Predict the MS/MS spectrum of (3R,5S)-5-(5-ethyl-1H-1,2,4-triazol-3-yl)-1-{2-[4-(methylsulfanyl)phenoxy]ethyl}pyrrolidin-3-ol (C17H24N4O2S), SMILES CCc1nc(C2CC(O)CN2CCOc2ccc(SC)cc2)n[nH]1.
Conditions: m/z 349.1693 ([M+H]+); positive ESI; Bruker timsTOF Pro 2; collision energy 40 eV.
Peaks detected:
#m/z;Int.;label
86.061;21;C4H8NO+
94.066;128;C6H8N+
96.081;304;C6H10N+
98.060;44;C5H8NO+
98.072;116;C4H8N3+
112.076;43;C6H10NO+
113.084;143;
120.057;53;
124.088;72;C6H10N3+
139.058;21;C8H11S+
148.088;45;C8H10N3+
152.030;21;
167.053;84;C9H11OS+
224.112;44;C12H18NOS+
234.095;190;C13H16NOS+
252.106;999;C13H18NO2S+
